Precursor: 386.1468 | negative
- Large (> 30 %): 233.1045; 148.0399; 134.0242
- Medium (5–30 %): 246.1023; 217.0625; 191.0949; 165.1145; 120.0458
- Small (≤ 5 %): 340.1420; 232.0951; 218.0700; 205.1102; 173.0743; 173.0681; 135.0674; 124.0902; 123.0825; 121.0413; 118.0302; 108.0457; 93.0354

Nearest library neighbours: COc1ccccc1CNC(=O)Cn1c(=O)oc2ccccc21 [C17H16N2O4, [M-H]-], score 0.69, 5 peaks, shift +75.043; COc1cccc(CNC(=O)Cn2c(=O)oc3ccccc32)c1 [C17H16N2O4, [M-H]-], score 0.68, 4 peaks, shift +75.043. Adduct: [M+HCOO]-. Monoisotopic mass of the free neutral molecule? 341.1488. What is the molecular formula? C17H19N5O3. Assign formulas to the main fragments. 217.0625 C11H9N2O3-, 191.0949 C9H11N4O-, 165.1145 C8H13N4-, 148.0399 C8H6NO2-, 134.0242 C7H4NO2-, 120.0458 C7H6NO-. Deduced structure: CC(C)c1nnc2n1CCN(C(=O)Cn1c(=O)oc3ccccc31)C2. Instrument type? Bruker timsTOF Pro 2. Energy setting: 40 eV. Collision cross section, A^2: 194.2.
